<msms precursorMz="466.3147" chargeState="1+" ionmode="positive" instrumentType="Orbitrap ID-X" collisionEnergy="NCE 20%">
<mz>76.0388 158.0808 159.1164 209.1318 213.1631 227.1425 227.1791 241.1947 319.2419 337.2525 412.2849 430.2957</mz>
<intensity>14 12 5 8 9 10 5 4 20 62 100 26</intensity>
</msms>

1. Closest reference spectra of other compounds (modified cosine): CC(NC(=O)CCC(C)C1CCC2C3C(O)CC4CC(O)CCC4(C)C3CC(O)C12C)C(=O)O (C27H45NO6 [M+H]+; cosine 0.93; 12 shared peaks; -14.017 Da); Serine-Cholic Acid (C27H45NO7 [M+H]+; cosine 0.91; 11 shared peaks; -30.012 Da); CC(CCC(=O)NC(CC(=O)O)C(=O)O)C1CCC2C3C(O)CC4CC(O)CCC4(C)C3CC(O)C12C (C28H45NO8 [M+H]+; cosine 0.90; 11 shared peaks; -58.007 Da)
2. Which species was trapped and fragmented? [M+H]+
3. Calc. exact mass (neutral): 465.3090
4. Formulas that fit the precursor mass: C19H40FN7O5 (-0.2 ppm), C20H44N5O5P (-1.3 ppm), C26H43NO6 (-3.5 ppm); 20 CHNOPSFCl formulas within 5 ppm
5. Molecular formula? C26H43NO6
6. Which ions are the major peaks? 430.2957 C26H40NO4+, 412.2849 C26H38NO3+, 337.2525 C24H33O+, 158.0808 C7H12NO3+, 76.0388 C2H6NO2+
7. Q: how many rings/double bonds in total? 6
8. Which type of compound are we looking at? Bile acids, alcohols and derivatives
9. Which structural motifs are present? carboxylic acid, amide, alcohol, steroid-type tetracycle
10. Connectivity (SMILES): CC(CCC(=O)NCC(=O)O)C1CCC2C3C(O)CC4CC(O)CCC4(C)C3CC(O)C12C
11. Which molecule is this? Glycocholic acid
12. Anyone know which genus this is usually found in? Homo
